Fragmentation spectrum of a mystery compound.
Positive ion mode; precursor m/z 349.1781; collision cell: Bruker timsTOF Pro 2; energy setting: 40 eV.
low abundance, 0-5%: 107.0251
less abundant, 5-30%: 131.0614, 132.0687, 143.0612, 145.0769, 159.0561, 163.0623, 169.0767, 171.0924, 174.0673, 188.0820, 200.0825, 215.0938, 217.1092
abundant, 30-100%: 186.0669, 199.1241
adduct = [M+H]+
fragments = 217.1092 C11H13N4O+; 199.1241 C13H15N2+; 188.0820 C10H10N3O+; 186.0669 C10H8N3O+; 174.0673 C9H8N3O+; 145.0769 C9H9N2+; 132.0687 C8H8N2+; 131.0614 C8H7N2+
formula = C19H20N6O
groups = benzene ring; piperidine; imidazole; pyrimidine
smiles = Cc1noc2ncnc(N3CCC(Cc4nc5ccccc5[nH]4)CC3)c12
